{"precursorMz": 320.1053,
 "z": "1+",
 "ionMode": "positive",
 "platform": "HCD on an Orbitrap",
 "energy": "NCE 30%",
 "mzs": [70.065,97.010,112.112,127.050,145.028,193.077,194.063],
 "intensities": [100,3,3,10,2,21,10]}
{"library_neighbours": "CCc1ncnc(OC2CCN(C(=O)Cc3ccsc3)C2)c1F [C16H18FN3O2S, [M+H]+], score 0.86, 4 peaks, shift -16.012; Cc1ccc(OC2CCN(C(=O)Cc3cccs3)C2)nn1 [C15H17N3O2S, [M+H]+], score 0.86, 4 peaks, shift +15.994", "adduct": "[M+H]+", "candidate_formulas": "C17H18ClNO3 (+1.6 ppm), C15H17N3O3S (-3.3 ppm), C13H11F2N7O (-4.0 ppm); 29 CHNOPSFCl formulas within 5 ppm", "formula": "C15H17N3O3S", "fragments": "194.063 C10H12NOS+, 127.050 C5H7N2O2+, 70.065 C4H8N+", "rdbe": "9", "smiles": "c1sccc1CC(=O)N1CCC(Oc2nccnc2OC)C1"}
